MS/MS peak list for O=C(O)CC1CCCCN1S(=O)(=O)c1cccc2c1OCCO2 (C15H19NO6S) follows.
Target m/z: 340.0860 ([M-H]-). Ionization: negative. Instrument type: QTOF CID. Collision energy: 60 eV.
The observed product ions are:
moz: [108.0221, 135.0452, 109.0298, 124.0170, 92.0269, 64.9705, 123.0319, 63.9626, 122.0244, 199.0065, 214.0168, 134.0364, 93.0365, 134.0232, 171.9851, 199.0110, 106.0426, 150.0307]
relInt: [100.0, 82.7, 48.2, 26.5, 23.1, 14.6, 13.7, 12.0, 11.8, 7.9, 6.9, 6.6, 6.3, 4.3, 4.0, 3.9, 3.4, 3.1]
annotation: ["C6H4O2-", "C8H7O2-", "C6H5O2-", null, "C6H4O-", "HO2S-", null, "O2S-", null, "C8H7O4S-", "C8H8NO4S-", "C8H6O2-", null, null, null, null, "C7H6O-", null]
Ion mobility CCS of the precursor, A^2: 170.9
